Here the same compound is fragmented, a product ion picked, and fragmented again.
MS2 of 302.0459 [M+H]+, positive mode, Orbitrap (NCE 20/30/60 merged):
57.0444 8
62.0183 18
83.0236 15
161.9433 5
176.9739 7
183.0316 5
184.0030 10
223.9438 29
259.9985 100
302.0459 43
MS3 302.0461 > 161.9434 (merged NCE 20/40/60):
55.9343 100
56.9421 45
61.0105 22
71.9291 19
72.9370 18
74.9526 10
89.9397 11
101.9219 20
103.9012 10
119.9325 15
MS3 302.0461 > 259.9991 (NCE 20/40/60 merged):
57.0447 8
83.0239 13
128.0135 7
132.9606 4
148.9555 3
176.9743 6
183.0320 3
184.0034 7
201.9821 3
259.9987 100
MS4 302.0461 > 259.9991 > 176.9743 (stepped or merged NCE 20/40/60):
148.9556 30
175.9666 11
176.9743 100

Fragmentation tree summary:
C12H14Cl2N3O2+ -(C3H6)-> C9H8Cl2N3O2+
1. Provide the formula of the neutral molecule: C12H13Cl2N3O2
2. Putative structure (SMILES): Cc1n[nH]c(=O)n1-c1cc(OC(C)C)c(Cl)cc1Cl
